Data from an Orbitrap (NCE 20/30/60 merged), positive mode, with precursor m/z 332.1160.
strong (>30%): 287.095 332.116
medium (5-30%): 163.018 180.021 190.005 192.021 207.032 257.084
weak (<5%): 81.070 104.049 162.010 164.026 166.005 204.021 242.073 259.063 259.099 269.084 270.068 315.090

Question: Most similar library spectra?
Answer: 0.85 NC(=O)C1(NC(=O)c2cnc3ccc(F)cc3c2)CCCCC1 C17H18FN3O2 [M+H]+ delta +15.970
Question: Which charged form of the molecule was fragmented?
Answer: [M+H]+
Question: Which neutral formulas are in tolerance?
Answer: C17H18ClN3O2 (-0.1 ppm), C12H15F2N5O4 (-1.5 ppm), C12H18ClF4N3O (+3.8 ppm), C15H17N5O2S (-4.7 ppm); 25 CHNOPSFCl formulas within 5 ppm
Question: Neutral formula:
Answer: C17H18ClN3O2
Question: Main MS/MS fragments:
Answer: 287.095 C16H16ClN2O+; 257.084 C15H14ClN2+; 207.032 C10H8ClN2O+; 192.021 C10H7ClNO+; 190.005 C10H5ClNO+
Question: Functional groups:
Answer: amide, benzene ring, pyridine, aryl chloride
Question: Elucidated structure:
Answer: NC(=O)C1(NC(=O)c2ccc(Cl)c3ncccc23)CCCCC1
Question: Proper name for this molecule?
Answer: N-(1-carbamoylcyclohexyl)-8-chloroquinoline-5-carboxamide
